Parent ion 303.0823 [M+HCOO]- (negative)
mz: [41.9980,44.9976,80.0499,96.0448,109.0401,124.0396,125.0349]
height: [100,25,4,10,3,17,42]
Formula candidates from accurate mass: C12H19O2PS (-0.9 ppm), C11H15FN2O2S (+1.0 ppm), C13H19ClOS (-1.6 ppm), C9H17F2O4P (+3.3 ppm), C10H14N2O6 (-4.2 ppm); 12 CHNOPSFCl formulas within 5 ppm. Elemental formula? C10H14N2O6. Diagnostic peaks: 41.9980 = cyanate. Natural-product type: Carbohydrates; Nucleosides; Pyrimidine nucleos(t)ides. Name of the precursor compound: 5-Methyluridine. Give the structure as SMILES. Cc1cn(C2OC(CO)C(O)C2O)c(=O)[nH]c1=O. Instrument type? Orbitrap ID-X. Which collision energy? NCE 60%.
